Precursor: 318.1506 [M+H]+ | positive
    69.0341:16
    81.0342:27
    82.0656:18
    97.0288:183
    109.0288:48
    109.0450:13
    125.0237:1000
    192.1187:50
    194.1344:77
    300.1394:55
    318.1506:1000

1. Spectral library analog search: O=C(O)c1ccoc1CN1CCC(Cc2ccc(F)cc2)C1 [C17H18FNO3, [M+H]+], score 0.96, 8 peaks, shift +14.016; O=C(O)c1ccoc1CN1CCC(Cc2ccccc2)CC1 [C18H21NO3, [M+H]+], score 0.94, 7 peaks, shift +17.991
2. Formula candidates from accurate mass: C18H20FNO3 (+1.9 ppm), C8H18F3N7O3 (+3.2 ppm), C18H23NO2S (-5.1 ppm), C12H25ClFNO5 (+8.8 ppm); 37 CHNOPSFCl formulas within 10 ppm
3. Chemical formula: C18H20FNO3
4. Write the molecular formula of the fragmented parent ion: C18H21FNO3+
5. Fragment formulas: 300.1394 C18H19FNO2+, 194.1344 C12H17FN+, 192.1187 C12H15FN+, 125.0237 C6H5O3+, 97.0288 C5H5O2+
6. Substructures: carboxylic acid; tertiary amine; benzene ring; piperidine; furan; aryl fluoride
7. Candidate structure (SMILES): O=C(O)c1ccoc1CN1CCC(Cc2cccc(F)c2)CC1
8. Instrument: Bruker timsTOF Pro 2
9. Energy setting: 20/40/60 eV combined
10. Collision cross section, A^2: 176.4
